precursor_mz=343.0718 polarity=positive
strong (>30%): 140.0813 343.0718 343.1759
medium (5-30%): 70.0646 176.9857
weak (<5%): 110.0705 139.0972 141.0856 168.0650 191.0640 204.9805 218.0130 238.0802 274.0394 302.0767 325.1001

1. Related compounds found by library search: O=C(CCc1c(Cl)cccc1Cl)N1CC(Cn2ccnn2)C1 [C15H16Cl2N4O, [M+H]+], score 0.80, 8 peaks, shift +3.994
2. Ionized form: [M+Na]+
3. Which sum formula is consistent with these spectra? C15H16N2O4S
4. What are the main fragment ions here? 274.0394 C11H11N2NaO3S+
5. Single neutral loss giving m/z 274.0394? C4H5O
6. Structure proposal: Cc1ccc(N2CCCS2(=O)=O)cc1NC(=O)c1ccco1
7. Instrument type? Orbitrap ID-X
8. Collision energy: NCE 20
